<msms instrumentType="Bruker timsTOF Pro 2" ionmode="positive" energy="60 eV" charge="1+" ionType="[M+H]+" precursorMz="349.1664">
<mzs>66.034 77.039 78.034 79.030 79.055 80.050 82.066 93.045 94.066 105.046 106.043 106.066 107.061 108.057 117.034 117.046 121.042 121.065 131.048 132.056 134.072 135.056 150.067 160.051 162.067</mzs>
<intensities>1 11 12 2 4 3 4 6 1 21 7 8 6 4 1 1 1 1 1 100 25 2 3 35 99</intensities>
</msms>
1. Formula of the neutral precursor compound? C20H20N4O2
2. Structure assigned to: 1'-{3-methyl-2H-pyrazolo[3,4-b]pyridine-5-carbonyl}-3,4-dihydrospiro[1-benzopyran-2,3'-pyrrolidine]
3. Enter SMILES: Cc1[nH]nc2ncc(C(=O)N3CCC4(CCc5ccccc5O4)C3)cc12
